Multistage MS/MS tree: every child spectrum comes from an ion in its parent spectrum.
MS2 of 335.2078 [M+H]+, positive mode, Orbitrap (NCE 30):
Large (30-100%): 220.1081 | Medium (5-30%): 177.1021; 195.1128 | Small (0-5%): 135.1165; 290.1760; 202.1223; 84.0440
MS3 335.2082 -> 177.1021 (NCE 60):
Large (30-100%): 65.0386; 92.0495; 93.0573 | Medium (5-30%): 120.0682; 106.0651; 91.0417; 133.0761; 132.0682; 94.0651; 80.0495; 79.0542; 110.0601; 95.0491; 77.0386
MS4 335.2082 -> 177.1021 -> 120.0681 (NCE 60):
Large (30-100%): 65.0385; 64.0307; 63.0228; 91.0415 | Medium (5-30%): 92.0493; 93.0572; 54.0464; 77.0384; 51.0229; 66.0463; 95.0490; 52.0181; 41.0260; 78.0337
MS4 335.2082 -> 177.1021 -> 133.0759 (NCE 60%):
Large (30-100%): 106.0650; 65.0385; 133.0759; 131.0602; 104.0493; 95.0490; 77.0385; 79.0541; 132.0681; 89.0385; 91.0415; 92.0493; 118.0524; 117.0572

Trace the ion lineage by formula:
C17H27N4O3+ -(C7H14N2O2)-> C10H13N2O+ -(C3H5O)-> C7H8N2+
C17H27N4O3+ -(C7H14N2O2)-> C10H13N2O+ -(C2H4O)-> C8H9N2+
Question: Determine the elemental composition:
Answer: C17H26N4O3
Question: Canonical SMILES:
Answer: CC1CN(C(=O)NCc2cccc(N3CCOCC3)n2)C(C)CO1
